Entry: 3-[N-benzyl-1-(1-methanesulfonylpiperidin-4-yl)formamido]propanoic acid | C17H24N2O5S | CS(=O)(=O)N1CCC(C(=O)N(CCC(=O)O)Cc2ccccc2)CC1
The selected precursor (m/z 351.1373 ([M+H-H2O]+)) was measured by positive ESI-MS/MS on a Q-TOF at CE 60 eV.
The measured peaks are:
{"peaks": [[186.092, 54], [161.072, 71], [160.076, 66], [147.065, 51], [134.060, 82], [133.053, 100], [105.058, 53], [104.050, 48]]}
